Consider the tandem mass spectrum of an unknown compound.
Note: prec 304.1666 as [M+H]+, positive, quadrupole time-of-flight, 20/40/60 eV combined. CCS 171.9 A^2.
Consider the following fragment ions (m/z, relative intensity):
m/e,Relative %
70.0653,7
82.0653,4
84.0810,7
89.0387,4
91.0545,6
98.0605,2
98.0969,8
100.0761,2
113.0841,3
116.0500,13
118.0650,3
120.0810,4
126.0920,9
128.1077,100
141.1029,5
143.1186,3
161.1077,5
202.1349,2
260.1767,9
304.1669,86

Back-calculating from [M+H]+, 304.1666 - 1.0073 yields a neutral mass of 303.1593 Da.
At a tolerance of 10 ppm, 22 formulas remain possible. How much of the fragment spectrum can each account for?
C16H21N3O3 +3.4 ppm, 99%
C10H22N7O2P +6.8 ppm, 87%
C9H18FN9O2 +8.5 ppm, 87%
C11H19F2N7O -8.5 ppm, 87%
C21H21NO -9.9 ppm, 86%
Fragment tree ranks C16H21N3O3 first (+3.4 ppm, RDBE 8).
Observed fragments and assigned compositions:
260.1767 C15H22N3O+, loss of CO2
161.1077 C10H13N2+, loss of C6H9NO3
128.1077 C7H14NO+, loss of C9H8N2O2
126.0920 C7H12NO+, loss of C9H10N2O2
98.0969 C6H12N+, loss of C10H10N2O3
91.0545 C7H7+, loss of C9H15N3O3
89.0387 C7H5+, loss of C9H17N3O3
84.0810 C5H10N+, loss of C11H12N2O3
70.0653 C4H8N+, loss of C12H14N2O3
We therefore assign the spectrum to Cc1ccccc1-c1noc(=O)n1CCN1CCOC(C)C1, a compound of formula C16H21N3O3.
